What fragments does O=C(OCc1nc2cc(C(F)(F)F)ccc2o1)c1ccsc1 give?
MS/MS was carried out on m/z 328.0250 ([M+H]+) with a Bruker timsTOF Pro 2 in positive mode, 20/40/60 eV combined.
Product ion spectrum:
peak 68.9956 / 3 CF3+
peak 82.9959 / 4
peak 110.9905 / 74
peak 122.0408 / 2
peak 132.0194 / 2
peak 145.0265 / 7
peak 152.0312 / 17
peak 170.0219 / 8 C8H3F3N+
peak 172.0376 / 26 C8H5F3N+
peak 173.0358 / 3
peak 200.0327 / 100 C9H5F3NO+
peak 310.0151 / 3 C14H7F3NO2S+
peak 328.0263 / 2 C14H9F3NO3S+
